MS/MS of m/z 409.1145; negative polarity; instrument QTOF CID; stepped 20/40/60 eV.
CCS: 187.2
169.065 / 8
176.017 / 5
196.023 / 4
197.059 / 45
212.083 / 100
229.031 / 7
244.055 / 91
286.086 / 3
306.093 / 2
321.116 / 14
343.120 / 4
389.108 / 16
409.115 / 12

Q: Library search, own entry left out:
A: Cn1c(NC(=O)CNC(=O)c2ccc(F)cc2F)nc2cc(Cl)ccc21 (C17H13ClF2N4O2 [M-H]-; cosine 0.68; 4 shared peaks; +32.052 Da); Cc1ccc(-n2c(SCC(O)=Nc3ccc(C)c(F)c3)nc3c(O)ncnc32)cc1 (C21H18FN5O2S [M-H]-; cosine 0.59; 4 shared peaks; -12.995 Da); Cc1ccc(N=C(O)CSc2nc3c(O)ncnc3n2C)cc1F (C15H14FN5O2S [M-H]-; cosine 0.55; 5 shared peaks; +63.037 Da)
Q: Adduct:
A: [M-H]-
Q: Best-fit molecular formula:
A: C21H19FN4O2S
Q: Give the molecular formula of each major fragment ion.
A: 389.108 C21H17N4O2S-; 244.055 C12H10N3OS-; 212.083 C12H10N3O-; 176.017 C9H6NOS-
Q: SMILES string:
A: c1(SC(C)C(=O)Nc2ccccc2F)nnc2cc(C)c3ccc(OC)cc3n12
